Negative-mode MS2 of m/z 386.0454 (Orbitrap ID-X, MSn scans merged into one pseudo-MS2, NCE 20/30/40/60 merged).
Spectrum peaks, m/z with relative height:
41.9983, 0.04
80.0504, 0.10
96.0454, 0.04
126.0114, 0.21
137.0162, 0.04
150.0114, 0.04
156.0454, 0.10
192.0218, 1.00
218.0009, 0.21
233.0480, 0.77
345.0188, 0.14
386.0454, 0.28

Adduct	[M-H]-
Neutral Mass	387.0541
Precursor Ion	C19H14Cl2N3O2-
Fragments	233.0480 C12H10ClN2O-, 150.0114 C8H5ClN-, 137.0162 C8H6Cl-, 126.0114 C6H5ClN-, 80.0504 C5H6N-, 41.9983 CNO-
Diagnostic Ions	41.9983 = cyanate
Formula	C19H15Cl2N3O2
Rdbe	13
Groups	amide, aniline nitrogen, benzene ring, aryl chloride
Smiles	c1cc(Cl)ccc1NC=C(C(=O)Nc1ccc(Cl)cc1)c1cc(C)no1
Name	CCMI
